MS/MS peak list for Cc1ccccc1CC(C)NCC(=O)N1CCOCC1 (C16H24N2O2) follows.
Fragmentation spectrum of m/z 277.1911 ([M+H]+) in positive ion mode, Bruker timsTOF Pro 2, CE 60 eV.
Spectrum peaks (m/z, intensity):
n|mass/charge|Abundance [%]|Ion
1|105.070|100|C8H9+
2|77.039|22|C6H5+
3|79.055|22|C6H7+
4|103.055|15|C8H7+
5|88.076|5|C4H10NO+
6|91.055|2|C7H7+
CCS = 169.2
